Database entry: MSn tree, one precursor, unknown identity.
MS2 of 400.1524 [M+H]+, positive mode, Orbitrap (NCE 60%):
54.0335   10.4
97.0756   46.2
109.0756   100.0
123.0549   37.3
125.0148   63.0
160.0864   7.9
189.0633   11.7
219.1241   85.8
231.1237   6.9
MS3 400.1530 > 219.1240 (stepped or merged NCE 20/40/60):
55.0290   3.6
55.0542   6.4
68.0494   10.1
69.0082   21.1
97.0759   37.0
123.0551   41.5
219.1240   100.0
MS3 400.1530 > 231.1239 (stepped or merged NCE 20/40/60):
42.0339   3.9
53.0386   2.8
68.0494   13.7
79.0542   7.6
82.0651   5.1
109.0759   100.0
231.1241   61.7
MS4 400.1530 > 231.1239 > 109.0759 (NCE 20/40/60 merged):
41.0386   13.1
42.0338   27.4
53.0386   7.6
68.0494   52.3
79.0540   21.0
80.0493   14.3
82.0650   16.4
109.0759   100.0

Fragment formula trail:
C20H23ClN5O2+ -(C9H8ClNO)-> C11H15N4O+
C20H23ClN5O2+ -(C8H8ClNO)-> C12H15N4O+ -(C6H6N2O)-> C6H9N2+
formula: C20H22ClN5O2
smiles: Cc1cc(C)n(-c2nc(C)c(C)c(=O)n2CC(=O)NCc2ccccc2Cl)n1
